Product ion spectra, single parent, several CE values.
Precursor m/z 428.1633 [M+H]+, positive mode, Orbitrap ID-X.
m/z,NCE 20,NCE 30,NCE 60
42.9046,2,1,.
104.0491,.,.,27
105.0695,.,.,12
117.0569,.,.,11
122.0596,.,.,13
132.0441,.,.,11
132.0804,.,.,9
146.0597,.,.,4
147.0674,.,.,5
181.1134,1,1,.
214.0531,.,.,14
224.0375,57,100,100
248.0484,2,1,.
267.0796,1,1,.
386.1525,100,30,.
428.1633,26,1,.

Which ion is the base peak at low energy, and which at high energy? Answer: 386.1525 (C20H24N3O3S+) and 224.0375 (C10H10NO3S+), respectively.
fragments: 386.1525 C20H24N3O3S+, 224.0375 C10H10NO3S+, 132.0441 C8H6NO+, 117.0569 C8H7N+, 104.0491 C7H6N+
formula: C22H25N3O4S
smiles: CC(=O)c1ccc(N2CCN(C(=O)c3cccc(N4CCCS4(=O)=O)c3)CC2)cc1
